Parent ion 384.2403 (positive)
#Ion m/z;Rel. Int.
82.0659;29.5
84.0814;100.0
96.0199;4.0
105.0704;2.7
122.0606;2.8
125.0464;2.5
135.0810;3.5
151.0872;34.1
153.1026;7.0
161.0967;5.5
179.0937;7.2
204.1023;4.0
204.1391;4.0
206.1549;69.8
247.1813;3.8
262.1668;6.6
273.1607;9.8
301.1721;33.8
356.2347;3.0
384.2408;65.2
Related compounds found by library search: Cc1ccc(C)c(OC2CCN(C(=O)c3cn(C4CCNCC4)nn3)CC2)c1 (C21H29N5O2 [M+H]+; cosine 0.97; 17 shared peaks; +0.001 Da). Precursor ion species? [M+H]+. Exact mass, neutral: 383.2321. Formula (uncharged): C21H29N5O2. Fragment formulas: 262.1668 C13H20N5O+; 206.1549 C13H20NO+; 179.0937 C8H11N4O+; 84.0814 C5H10N+; 82.0659 C5H8N+. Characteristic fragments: 84.0814 = tetrahydropyridinium (piperidine type). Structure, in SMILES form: Cc1ccc(OC2CCN(C(=O)c3cn(C4CCNCC4)nn3)CC2)cc1C. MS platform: Bruker timsTOF Pro 2. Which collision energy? stepped 20/40/60 eV. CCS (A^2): 204.3.
